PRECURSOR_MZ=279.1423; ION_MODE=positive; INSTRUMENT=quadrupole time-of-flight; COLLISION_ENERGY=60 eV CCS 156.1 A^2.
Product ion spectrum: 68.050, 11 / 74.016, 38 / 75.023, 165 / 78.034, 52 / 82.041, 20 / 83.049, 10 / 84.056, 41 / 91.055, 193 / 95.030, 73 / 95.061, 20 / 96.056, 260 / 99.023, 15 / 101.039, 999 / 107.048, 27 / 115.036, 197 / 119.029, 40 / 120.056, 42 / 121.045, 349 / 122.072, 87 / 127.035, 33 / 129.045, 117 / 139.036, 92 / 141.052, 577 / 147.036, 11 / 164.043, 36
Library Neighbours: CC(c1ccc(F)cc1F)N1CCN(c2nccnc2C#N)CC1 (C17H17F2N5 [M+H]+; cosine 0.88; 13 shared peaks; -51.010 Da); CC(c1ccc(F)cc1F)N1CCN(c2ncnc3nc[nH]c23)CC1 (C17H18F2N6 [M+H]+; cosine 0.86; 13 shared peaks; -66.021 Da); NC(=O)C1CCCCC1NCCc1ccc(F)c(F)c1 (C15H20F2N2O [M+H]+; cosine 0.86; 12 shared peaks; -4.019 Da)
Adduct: [M+H]+
Neutral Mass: 278.1343
Formula: C14H16F2N4
Fragments: 141.052 C8H7F2+, 121.045 C8H6F+, 101.039 C8H5+
Smiles: Fc1ccc(CCNC2CCc3ncnn3C2)cc1F
